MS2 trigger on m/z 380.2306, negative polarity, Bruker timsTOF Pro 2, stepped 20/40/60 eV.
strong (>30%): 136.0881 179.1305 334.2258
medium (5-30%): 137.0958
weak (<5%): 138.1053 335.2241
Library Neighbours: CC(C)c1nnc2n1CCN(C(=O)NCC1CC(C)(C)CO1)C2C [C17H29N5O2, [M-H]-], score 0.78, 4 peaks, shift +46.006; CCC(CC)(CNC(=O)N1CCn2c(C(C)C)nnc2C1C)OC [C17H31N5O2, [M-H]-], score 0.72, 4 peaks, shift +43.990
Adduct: [M+HCOO]-
Formula: C17H29N5O2
Fragments: 334.2258 C17H28N5O2-; 179.1305 C9H15N4-; 136.0881 C7H10N3-
Smiles: CC1CC(CNC(=O)N2CCn3c(C(C)C)nnc3C2C)CCO1
